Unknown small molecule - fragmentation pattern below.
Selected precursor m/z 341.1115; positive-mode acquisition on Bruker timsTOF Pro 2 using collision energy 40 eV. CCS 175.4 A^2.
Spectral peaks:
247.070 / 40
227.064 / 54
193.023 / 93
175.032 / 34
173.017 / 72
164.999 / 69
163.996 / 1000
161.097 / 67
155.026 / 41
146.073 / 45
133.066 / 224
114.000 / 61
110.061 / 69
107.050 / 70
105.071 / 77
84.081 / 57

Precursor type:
[M+H]+
Assigned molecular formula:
C16H15F3N2O3
Groups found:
amide; phenol; benzene ring; piperidine; trifluoromethyl
Structure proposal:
O=C(c1ncoc1C(F)(F)F)N1CCC(c2ccc(O)cc2)CC1
